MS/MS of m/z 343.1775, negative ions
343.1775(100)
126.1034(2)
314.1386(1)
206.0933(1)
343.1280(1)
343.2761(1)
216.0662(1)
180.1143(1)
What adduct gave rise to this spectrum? [M-H]-. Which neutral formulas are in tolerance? C18H24N4O3 (-0.2 ppm), C15H25FN4O4 (-3.5 ppm), C15H30F2O4S (+4.3 ppm), C15H31ClF2N2S (-4.9 ppm); 24 CHNOPSFCl formulas within 5 ppm. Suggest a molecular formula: C18H24N4O3. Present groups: amide, lactam, guanidine, benzene ring, piperidine. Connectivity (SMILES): C1(C(=O)Nc2ccc(OCC)cc2)CC(=O)NC(N2CCCCC2)=N1. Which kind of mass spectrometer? Orbitrap ID-X. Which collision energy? NCE 20.
